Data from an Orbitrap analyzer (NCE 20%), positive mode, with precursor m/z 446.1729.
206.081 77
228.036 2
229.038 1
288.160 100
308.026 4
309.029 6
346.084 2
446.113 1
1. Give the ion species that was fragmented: [M+H]+
2. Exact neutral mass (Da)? 445.1656
3. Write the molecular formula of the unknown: C24H28ClNO5
4. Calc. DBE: 11
5. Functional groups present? ester, ketone, phenol, methoxy, benzene ring, aryl chloride
6. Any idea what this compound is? cyclohexyl 4-(3-chloro-4-hydroxy-5-methoxyphenyl)-2-methyl-5-oxo-1,4,5,6,7,8-hexahydroquinoline-3-carboxylate
7. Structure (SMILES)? COc1cc(C2C(C(=O)OC3CCCCC3)=C(C)NC3=C2C(=O)CCC3)cc(Cl)c1O
